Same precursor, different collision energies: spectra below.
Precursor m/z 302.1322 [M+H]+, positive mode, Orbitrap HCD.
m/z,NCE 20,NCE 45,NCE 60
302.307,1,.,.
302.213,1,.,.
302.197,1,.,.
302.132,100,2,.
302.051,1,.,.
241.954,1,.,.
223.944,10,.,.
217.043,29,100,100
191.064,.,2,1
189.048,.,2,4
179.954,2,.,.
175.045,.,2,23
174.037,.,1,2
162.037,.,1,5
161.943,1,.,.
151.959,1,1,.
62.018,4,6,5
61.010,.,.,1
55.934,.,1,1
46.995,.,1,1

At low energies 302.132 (C16H20N3OS+) dominates the spectrum; 217.043 (C11H9N2OS+) does so at high energies.
Question: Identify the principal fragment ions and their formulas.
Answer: 217.043 C11H9N2OS+; 175.045 C10H9NS+
Question: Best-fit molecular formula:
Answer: C16H19N3OS
Question: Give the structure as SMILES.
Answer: O=C(NCc1ccnc(-c2ccsc2)c1)NC1CCCC1
